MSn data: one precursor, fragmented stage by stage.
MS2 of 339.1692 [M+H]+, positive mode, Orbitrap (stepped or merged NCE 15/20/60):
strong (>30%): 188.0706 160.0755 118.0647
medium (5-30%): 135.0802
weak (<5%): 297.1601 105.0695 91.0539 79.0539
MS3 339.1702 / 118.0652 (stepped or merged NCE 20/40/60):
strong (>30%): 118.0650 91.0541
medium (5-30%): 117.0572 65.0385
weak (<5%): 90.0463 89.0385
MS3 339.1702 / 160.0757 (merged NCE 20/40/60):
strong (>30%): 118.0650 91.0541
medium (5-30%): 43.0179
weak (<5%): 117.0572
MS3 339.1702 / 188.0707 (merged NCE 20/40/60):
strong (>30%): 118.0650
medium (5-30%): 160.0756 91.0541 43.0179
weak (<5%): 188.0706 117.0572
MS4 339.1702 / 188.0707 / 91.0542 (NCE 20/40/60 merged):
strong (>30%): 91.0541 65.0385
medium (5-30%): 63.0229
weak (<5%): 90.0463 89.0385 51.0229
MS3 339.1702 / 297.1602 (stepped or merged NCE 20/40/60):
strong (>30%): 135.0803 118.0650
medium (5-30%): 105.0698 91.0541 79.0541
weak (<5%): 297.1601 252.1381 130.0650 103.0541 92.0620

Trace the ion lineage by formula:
C20H23N2O3+, minus C12H15NO3 gives C8H8N+
C20H23N2O3+, minus C10H13NO2 gives C10H10NO+
C20H23N2O3+, minus C9H13NO gives C11H10NO2+, minus C4H3NO2 gives C7H7+
C20H23N2O3+, minus C2H2O gives C18H21N2O2+
1. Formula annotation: C20H22N2O3
2. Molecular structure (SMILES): COc1cc(C)cc(CNC(=O)C2Cc3ccccc3N2C(C)=O)c1
